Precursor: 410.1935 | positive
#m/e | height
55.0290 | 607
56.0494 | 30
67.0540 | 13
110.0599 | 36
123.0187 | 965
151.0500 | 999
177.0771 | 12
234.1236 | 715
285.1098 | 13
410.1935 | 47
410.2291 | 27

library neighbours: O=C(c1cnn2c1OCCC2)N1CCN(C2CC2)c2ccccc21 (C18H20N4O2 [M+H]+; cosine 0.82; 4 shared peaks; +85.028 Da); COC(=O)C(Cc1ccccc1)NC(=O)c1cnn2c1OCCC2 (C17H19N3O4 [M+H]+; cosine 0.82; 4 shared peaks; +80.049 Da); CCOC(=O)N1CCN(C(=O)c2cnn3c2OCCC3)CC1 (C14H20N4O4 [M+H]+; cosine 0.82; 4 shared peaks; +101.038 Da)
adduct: [M+H]+
formula: C20H23N7O3
fragments: 234.1236 C12H16N3O2+; 151.0500 C7H7N2O2+; 123.0187 C5H3N2O2+; 110.0599 C6H8NO+; 55.0290 C2H3N2+
smiles: Cn1cc(-c2cnc(OC3CCN(C(=O)c4cnn5c4OCCC5)CC3)nc2)cn1
instrument: Orbitrap ID-X, MSn scans merged into one pseudo-MS2
collision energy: NCE 15/20/30/40/60 merged
